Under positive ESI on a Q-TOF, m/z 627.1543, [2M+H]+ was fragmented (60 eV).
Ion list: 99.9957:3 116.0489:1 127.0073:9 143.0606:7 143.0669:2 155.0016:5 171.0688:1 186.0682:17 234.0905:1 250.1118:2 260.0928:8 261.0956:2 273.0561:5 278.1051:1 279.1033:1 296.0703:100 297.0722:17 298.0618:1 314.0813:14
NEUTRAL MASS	313.0730
FORMULA	C15H12ClN5O
SMILES	Cc1ncc(Cl)c(C(=O)Nc2cccc(-c3ccn[nH]3)c2)n1
NAME	5-chloro-2-methyl-N-[3-(1H-pyrazol-5-yl)phenyl]pyrimidine-4-carboxamide
